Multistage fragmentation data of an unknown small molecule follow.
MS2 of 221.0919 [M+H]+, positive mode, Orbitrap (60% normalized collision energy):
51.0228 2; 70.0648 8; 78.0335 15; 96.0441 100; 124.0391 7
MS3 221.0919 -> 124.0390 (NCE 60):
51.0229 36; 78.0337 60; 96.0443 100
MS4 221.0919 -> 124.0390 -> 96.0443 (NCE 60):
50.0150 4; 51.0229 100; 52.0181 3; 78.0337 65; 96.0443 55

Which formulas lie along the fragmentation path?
C11H13N2O3+ -(C5H7NO)-> C6H6NO2+ -(CO)-> C5H6NO+
Neutral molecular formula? C11H12N2O3. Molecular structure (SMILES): c1cccnc1C(=O)N1CCCC1C(=O)O.
